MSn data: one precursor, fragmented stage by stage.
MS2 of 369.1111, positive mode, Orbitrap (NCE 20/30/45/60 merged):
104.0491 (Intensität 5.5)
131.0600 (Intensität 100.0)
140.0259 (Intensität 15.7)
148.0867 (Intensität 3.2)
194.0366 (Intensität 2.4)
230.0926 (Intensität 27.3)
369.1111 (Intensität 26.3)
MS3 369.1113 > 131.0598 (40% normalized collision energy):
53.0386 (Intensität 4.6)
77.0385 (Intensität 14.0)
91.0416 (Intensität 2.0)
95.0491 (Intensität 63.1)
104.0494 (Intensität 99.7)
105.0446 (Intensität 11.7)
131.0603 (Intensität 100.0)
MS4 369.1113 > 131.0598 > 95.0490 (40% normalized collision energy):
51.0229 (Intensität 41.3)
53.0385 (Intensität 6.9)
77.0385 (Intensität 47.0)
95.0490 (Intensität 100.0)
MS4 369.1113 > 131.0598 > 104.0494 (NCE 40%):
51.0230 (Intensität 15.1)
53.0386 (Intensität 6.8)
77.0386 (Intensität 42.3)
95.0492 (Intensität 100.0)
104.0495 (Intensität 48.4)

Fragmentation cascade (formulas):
C19H18ClN4O2+ -(C11H11ClN2O2)-> C8H7N2+ -(CHN)-> C7H6N+
Q: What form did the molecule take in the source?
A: [M+H]+
Q: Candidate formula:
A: C19H17ClN4O2
Q: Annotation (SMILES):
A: O=C(NCc1nc2ccccc2[nH]1)C1CC(=O)N(c2ccc(Cl)cc2)C1
Q: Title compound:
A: N-[(1H-1,3-benzodiazol-2-yl)methyl]-1-(4-chlorophenyl)-5-oxopyrrolidine-3-carboxamide
